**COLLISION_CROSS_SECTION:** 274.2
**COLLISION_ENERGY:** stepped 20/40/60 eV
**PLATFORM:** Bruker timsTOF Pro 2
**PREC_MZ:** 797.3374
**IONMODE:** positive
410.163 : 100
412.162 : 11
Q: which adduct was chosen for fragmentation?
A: [2M+Na]+
Q: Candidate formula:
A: C19H25N5O2S
